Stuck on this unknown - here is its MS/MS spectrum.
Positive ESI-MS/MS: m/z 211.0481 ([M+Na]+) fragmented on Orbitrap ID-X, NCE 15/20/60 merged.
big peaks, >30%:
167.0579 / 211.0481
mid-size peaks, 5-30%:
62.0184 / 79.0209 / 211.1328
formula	C10H8N2O2
groups	carboxylic acid; benzene ring; imidazole
smiles	O=C(O)c1cnc(-c2ccccc2)[nH]1
